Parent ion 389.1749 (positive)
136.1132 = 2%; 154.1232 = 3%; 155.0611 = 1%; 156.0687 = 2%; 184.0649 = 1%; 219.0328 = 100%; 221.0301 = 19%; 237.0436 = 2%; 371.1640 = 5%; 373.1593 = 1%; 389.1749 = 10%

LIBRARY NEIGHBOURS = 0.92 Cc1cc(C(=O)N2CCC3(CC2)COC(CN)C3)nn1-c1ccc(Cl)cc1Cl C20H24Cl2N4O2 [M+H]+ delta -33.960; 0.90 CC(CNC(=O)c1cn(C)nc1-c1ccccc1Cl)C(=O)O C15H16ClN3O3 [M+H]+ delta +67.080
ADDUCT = [M+H]+
FORMULA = C20H25ClN4O2
FRAGMENTS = 371.1640 C20H24ClN4O+, 219.0328 C11H8ClN2O+
NEUTRAL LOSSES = H2O (water) to 371.1640
SMILES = Cc1cc(C(=O)N2CCC3(CC2)COC(CN)C3)nn1-c1ccccc1Cl
INSTRUMENT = Bruker timsTOF Pro 2
COLLISION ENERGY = 40 eV
CCS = 156.8
